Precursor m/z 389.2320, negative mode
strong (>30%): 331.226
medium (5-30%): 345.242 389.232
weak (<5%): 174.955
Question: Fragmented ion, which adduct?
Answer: [M-H]-
Question: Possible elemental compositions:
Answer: C21H36F2O2S (-2.9 ppm), C27H34S (+3.0 ppm), C23H34O5 (-3.5 ppm), C19H38N2O2S2 (+4.6 ppm); 19 CHNOPSFCl formulas within 5 ppm
Question: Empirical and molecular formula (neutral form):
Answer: C23H34O5
Question: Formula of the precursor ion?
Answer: C23H33O5-
Question: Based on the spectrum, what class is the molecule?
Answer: Benzenoids > Benzene and substituted derivatives > Phenoxyacetic acid derivatives
Question: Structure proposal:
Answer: CCCCCC(O)CCC1C(O)CC2Cc3c(cccc3OCC(=O)O)CC21
Question: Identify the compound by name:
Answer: Treprostinil
Question: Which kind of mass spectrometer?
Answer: Orbitrap ID-X
Question: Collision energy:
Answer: NCE 30%
